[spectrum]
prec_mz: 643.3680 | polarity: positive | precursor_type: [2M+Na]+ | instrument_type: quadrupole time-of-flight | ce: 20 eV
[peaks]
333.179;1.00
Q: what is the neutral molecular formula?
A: C16H26N2O4
Q: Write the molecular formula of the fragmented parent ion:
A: C32H52N4NaO8+
